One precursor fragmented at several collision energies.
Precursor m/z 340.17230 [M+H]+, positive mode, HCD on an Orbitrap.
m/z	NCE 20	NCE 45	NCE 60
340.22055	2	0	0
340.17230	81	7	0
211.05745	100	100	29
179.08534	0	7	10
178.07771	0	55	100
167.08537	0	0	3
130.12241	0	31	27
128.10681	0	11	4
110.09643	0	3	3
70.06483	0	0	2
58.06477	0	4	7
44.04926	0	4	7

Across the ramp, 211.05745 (C14H11S+) is the base peak at the low end and 178.07771 (C14H10+) at the high end.
FRAGMENTS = 211.05745 C14H11S+, 178.07771 C14H10+, 130.12241 C7H16NO+, 128.10681 C7H14NO+
FORMULA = C21H25NOS
SMILES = CN1CCCC(OC2c3ccccc3CSc3ccccc32)CC1
